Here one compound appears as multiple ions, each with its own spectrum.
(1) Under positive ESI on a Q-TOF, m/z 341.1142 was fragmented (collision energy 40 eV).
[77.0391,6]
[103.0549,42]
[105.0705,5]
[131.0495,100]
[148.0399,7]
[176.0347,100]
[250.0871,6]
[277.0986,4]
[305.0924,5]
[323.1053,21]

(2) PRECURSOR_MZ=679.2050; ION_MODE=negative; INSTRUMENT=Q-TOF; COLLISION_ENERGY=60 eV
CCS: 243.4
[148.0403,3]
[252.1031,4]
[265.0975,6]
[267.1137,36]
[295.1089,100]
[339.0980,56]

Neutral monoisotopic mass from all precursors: 340.1069 from 341.1142 as [M+H]+, 340.1061 from 679.2050 as [2M-H]-.
FORMULA: C18H16N2O5
FRAGMENTS: from the [2M-H]- precursor, 339.0980 C18H15N2O5-, 295.1089 C17H15N2O3-, 267.1137 C16H15N2O2-, 265.0975 C16H13N2O2-, 252.1031 C16H14NO2-
SMILES: O=C1COc2ccc(C(=O)NCCc3cccc(C(=O)O)c3)cc2N1
NAME: 3-{2-[(3-oxo-3,4-dihydro-2H-1,4-benzoxazin-6-yl)formamido]ethyl}benzoic acid
